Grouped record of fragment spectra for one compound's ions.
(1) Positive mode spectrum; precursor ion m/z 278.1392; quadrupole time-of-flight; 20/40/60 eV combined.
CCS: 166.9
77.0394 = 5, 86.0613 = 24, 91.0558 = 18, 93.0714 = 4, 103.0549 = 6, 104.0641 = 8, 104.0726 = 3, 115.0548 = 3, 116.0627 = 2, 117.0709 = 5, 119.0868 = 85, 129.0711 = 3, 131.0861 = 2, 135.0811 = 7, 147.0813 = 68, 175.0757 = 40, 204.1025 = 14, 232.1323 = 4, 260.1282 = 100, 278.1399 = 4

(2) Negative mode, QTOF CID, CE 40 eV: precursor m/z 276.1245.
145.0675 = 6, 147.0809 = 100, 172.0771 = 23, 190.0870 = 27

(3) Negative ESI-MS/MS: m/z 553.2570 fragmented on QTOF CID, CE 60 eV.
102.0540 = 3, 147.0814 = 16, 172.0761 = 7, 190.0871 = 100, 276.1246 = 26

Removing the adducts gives 277.1319 from 278.1392 as [M+H]+, 277.1318 from 276.1245 as [M-H]-, 277.1321 from 553.2570 as [2M-H]-.
formula: C15H19NO4
fragments: from the [M+H]+ precursor, 260.1282 C15H18NO3+; 175.0757 C11H11O2+; 147.0813 C10H11O+; 119.0868 C9H11+; 86.0613 C4H8NO+
smiles: Cc1cc2c(cc1C)OC(C(=O)NCC(C)C(=O)O)C2
